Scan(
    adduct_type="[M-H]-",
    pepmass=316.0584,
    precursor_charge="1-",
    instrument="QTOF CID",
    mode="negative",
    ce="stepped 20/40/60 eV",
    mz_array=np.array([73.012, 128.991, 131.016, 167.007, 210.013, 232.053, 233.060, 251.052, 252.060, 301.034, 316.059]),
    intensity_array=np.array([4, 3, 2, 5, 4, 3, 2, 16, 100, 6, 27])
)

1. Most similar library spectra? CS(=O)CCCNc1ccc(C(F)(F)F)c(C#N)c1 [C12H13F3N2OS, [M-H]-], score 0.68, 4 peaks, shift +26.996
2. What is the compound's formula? C14H17ClFNO2S
3. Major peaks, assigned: 301.034 C13H13ClFNO2S-; 252.060 C13H12ClFNO-; 210.013 C10H6ClFNO-; 167.007 C9H5ClF-; 73.012 C3H5S-
4. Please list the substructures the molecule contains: amide; benzene ring; aryl fluoride; aryl chloride
5. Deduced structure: CC(CS(C)=O)C(=O)NC1CC1c1ccc(Cl)c(F)c1
6. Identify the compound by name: N-[(1R,2S)-2-(4-chloro-3-fluorophenyl)cyclopropyl]-3-methanesulfinyl-2-methylpropanamide
